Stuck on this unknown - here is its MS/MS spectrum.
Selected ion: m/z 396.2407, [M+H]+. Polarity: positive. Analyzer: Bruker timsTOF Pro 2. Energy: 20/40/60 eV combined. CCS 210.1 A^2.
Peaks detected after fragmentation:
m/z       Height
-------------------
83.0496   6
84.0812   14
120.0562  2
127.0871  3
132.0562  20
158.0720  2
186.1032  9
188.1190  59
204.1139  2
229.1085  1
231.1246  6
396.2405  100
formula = C22H29N5O2
groups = amide; aniline nitrogen; pyridine; piperidine
smiles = CC1CC1C(=O)N1CCCCC1c1nc(-c2ccnc(N3CCCCC3)c2)no1
